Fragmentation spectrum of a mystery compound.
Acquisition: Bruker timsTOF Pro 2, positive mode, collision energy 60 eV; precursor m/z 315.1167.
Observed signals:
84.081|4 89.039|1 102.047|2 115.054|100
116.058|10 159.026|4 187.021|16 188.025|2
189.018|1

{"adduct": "[M+H]+", "precursor_ion": "C17H19N2O2S+", "formula": "C17H18N2O2S", "smiles": "O=C(NC1CCCCNC1=O)c1cc(-c2ccccc2)cs1"}
